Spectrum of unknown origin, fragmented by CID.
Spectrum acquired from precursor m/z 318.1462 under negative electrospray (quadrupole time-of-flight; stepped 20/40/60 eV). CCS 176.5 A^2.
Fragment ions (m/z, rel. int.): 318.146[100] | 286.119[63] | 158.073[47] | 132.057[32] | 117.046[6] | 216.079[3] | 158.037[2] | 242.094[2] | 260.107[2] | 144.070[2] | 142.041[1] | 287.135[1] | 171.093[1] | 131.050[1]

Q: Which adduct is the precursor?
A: [M-H]-
Q: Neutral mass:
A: 319.1532
Q: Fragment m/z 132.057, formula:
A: C7H6N3-
Q: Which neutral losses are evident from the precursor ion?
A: CH4O (methanol) to 286.119
Q: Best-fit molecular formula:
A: C16H21N3O4
Q: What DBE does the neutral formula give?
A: 8
Q: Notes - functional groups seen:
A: amide; methoxy; benzene ring; imidazole
Q: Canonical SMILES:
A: COCCn1c(NC(=O)C2OCCOC2C)nc2ccccc21
